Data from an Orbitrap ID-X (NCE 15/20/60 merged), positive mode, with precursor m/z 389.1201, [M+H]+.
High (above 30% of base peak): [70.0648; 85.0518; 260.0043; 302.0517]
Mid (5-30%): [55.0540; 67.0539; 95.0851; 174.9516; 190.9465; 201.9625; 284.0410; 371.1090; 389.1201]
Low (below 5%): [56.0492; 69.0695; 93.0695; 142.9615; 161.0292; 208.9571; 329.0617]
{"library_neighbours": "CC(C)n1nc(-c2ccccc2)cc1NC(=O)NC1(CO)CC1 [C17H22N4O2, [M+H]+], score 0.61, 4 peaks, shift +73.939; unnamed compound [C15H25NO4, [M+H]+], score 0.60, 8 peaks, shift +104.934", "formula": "C16H24N2O5S2", "diagnostic_ions": "70.0648 = pyrrolinium (proline/pyrrolidine immonium)", "smiles": "CC(O)CC1CCCN1C(=O)c1sccc1S(=O)(=O)N1CCOCC1"}
